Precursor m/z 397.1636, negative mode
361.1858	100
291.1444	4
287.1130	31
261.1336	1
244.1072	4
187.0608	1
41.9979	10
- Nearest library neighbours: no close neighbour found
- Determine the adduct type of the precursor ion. [M+Cl]-
- Formula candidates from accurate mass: C13H27ClN8O2 (-1.0 ppm), C15H30ClF3N2O2 (-1.6 ppm), C18H26N4O4 (-3.3 ppm); 22 CHNOPSFCl formulas within 5 ppm
- Anyone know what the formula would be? C18H26N4O4
- Which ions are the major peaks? 361.1858 C18H25N4O4-; 287.1130 C14H15N4O3-; 41.9979 CNO-
- Peaks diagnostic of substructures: 41.9979 = cyanate
- Groups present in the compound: amide, carbamate, pyridine
- SMILES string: CC(C)C(=O)Nc1ncccc1C(=O)NC1CN(C(=O)OC(C)(C)C)C1
- Exam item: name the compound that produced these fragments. tert-butyl 3-[2-(2-methylpropanamido)pyridine-3-amido]azetidine-1-carboxylate
- Instrument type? Orbitrap ID-X
- Energy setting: 20% (normalized)
